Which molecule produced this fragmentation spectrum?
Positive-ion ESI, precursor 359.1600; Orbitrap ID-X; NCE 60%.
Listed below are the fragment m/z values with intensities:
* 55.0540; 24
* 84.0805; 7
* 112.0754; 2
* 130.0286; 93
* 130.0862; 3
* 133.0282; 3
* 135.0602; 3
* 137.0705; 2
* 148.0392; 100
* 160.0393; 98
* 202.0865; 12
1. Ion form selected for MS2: [M+H]+
2. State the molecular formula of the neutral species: C19H22N2O5
3. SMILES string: CC(C)C(C(=O)N1CCC(C)(C(=O)O)C1)N1C(=O)c2ccccc2C1=O
